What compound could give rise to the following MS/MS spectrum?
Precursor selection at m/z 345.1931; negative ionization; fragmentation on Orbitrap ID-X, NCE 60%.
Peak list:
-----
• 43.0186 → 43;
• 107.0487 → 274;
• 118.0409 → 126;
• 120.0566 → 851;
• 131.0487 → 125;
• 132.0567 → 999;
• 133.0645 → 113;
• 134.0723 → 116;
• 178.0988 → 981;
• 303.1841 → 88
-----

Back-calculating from [M-H]-, 345.1931 + 1.0073 yields a neutral mass of 346.2004 Da.
How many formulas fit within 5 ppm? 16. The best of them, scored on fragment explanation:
C18H26N4O3 -0.3 ppm, 100%
C11H26N10OS -2.3 ppm, 100%
C12H27N8O2P +2.7 ppm, 100%
Rather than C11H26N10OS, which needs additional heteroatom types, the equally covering C18H26N4O3 is selected (-0.3 ppm, RDBE 8).
Going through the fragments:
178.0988 C9H12N3O-, loss of C9H13NO2
132.0567 C7H6N3-, loss of C11H19NO3
120.0566 C6H6N3-, loss of C12H19NO3
118.0409 C6H4N3-, loss of C12H21NO3
107.0487 C5H5N3-, loss of C13H20NO3
Fragments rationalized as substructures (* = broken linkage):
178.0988 *Nc1ccc(N2CCOCC2)cn1
So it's CC(=O)NC1(C(=O)Nc2ccc(N3CCOCC3)cn2)CCCCC1, which fits C18H26N4O3.
